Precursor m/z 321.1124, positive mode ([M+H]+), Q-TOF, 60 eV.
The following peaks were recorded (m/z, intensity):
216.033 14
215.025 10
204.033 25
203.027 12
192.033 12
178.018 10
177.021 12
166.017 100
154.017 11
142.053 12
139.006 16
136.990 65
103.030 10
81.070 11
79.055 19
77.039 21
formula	C15H17ClN4O2
smiles	CNC(=O)C12CCOCC1CN(c1nccc(C#N)c1Cl)C2
